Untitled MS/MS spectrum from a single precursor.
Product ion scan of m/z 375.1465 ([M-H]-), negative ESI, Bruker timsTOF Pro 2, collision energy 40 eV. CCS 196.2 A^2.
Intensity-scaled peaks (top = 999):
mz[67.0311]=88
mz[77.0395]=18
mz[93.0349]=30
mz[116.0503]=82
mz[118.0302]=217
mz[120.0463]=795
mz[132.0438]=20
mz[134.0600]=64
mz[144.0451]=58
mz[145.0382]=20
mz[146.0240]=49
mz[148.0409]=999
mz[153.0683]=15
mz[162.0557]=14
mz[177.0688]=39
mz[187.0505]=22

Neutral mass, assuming [M-H]-: 375.1465 + 1.0073 = 376.1538 Da.
100 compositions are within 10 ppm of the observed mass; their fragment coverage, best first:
C21H20N4O3 +0.6 ppm, 100%
C14H20N10OS -1.2 ppm, 100%
C11H18F2N10O3 +1.7 ppm, 100%
Coverage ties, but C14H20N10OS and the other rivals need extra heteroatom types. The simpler C21H20N4O3 is right (+0.6 ppm; RDBE 14).
Interpreting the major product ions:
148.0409 C8H6NO2-, loss of C13H13N3O
144.0451 C9H6NO-, loss of C12H13N3O2
134.0600 C8H8NO-, loss of C13H11N3O2
120.0463 C7H6NO-, loss of C14H13N3O2
118.0302 C7H4NO-, loss of C14H15N3O2
116.0503 C8H6N-, loss of C13H13N3O3
67.0311 C3H3N2-, loss of C18H16N2O3
Hence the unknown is O=C(CN1C(=O)COc2ccccc21)NCc1ccccc1Cn1cccn1, corresponding to C21H20N4O3.
